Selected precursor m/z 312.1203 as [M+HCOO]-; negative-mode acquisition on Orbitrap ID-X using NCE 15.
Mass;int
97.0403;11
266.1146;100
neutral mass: 267.1219
candidate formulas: C12H17N3O4 (+0.7 ppm), C10H19F2N3OS (+1.5 ppm), C9H18FN3O5 (-3.6 ppm), C7H18ClN7O2 (+3.9 ppm), C13H13N7 (-4.3 ppm); 6 CHNOPSFCl formulas within 5 ppm
formula: C12H17N3O4
precursor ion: C13H18N3O6-
neutral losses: CH2O2 (formic acid from the adduct) to 266.1146
smiles: Cc1cc(NC(=O)NCC2CC3COCC3O2)on1
